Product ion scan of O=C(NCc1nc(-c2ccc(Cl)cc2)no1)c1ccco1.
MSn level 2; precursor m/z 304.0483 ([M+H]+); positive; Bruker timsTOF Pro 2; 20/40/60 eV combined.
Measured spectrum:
strong (>30%): 95.013 [C5H3O2+] 124.040 [C6H6NO2+]
medium (5-30%): 152.035
CCS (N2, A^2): 167.3
